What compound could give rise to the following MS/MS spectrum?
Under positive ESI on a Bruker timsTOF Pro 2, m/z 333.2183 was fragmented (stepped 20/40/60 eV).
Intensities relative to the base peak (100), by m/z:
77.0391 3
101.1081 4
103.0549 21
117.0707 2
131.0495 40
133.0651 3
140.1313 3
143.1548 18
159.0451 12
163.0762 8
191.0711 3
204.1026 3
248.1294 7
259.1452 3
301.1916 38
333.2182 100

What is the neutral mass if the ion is [M+H]+? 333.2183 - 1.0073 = 332.2110 Da.
Mass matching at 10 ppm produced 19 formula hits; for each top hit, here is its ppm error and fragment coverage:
C12H28N8OS +1.0 ppm, 61%
C19H28N2O3 +3.1 ppm, 100%
C9H26F2N8O3 +4.3 ppm, 45%
C14H29ClN6O +5.7 ppm, 59%
C13H29N6O2P +6.2 ppm, 47%
Result: C19H28N2O3 explains the most MS/MS signal at +3.1 ppm, RDBE 7.
MS2 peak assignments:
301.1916 C18H25N2O2+, loss of methanol (CH4O)
159.0451 C10H7O2+, loss of C9H22N2O
143.1548 C8H19N2+, loss of C11H10O3
131.0495 C9H7O+, loss of C10H22N2O2
103.0549 C8H7+, loss of C11H22N2O3
Proposed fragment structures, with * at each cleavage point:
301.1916 *C(=O)c1ccccc1CCC(=O)N1CCCN(C(C)C)CC1
159.0451 *C(=O)CCc1ccccc1C(*)=O
143.1548 *N1CCCN(C(C)C)CC1
103.0549 *CCc1ccccc1*
This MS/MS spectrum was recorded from COC(=O)c1ccccc1CCC(=O)N1CCCN(C(C)C)CC1, which has the formula C19H28N2O3.
